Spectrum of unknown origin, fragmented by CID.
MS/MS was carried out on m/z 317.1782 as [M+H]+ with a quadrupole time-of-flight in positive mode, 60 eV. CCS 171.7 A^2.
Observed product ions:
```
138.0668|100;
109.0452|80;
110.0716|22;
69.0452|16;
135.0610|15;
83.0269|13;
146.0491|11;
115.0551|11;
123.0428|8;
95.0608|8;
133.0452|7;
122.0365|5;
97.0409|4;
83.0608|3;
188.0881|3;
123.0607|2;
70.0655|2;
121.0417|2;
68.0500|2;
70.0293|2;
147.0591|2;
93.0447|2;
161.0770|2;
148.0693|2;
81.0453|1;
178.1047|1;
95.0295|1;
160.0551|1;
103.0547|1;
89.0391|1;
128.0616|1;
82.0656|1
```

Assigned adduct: [M+H]+. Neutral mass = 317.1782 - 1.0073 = 316.1709 Da.
Note: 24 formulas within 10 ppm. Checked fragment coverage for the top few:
C14H22F2N4O2 -0.5 ppm, 89%
C17H21FN4O +3.1 ppm, 95%
C14H25FN4OS -7.6 ppm, 89%
C17H21FN4O accounts for the largest share of fragment intensity and is selected (+3.1 ppm, RDBE 9).
Can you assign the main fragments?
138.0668 C6H8N3O+, loss of C11H14FN
135.0610 C9H8F+, loss of C8H14N4O
123.0428 C5H5N3O+, loss of C12H17FN
110.0716 C5H8N3+, loss of C12H14FNO
109.0452 C7H6F+, loss of C10H16N4O; fluorobenzyl
95.0608 C5H7N2+, loss of C12H15FN2O
69.0452 C3H5N2+, loss of C14H17FN2O
Substructure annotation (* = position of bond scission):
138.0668 *C(=O)Nc1cc(C)nn1C
135.0610 *CC(*)Cc1ccc(F)cc1
110.0716 *Nc1cc(C)nn1C
109.0452 *Cc1ccc(F)cc1
Output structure Cc1cc(NC(=O)N2CCCC2Cc2ccc(F)cc2)n(C)n1, formula C17H21FN4O.
